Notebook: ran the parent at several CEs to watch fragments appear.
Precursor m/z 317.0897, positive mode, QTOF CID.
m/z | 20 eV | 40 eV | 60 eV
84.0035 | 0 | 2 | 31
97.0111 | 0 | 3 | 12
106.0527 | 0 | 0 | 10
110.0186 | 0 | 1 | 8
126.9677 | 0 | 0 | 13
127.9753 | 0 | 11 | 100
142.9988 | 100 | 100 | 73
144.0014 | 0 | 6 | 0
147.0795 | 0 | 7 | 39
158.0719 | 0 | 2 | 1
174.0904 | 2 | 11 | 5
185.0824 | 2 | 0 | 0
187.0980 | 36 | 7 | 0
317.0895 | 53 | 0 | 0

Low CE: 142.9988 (C6H7S2+) most intense. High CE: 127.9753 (C5H4S2+) most intense.
{"adduct": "[M+H]+", "formula": "C15H16N4S2", "smiles": "CSc1ccc(CNc2cccc(-c3n[nH]c(C)n3)c2)s1"}
